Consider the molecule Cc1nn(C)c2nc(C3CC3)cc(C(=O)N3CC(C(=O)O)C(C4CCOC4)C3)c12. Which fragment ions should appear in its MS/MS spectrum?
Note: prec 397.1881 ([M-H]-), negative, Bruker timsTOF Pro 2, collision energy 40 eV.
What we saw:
faint (below 5%): 242.1170 | moderate (5-30%): 353.1974 [C20H25N4O2-]; 171.0802 | intense (above 30% of base peak): 186.1034 [C11H12N3-]
Collision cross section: 214.0
